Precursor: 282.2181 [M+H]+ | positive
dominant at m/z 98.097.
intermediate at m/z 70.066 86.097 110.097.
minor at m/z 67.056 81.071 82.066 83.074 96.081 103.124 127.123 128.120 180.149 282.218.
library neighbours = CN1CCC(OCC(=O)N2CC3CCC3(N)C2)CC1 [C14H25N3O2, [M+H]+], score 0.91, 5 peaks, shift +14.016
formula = C15H27N3O2
fragments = 110.097 C7H12N+; 98.097 C6H12N+; 96.081 C6H10N+; 86.097 C5H12N+; 82.066 C5H8N+; 70.066 C4H8N+
diagnostic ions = 70.066 = pyrrolinium (proline/pyrrolidine immonium)
smiles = CN1CCC(OCC(=O)NC2CCNC23CCC3)CC1
name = N-{5-azaspiro[3.4]octan-8-yl}-2-[(1-methylpiperidin-4-yl)oxy]acetamide
instrument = Bruker timsTOF Pro 2
collision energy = 40 eV
ccs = 171.9
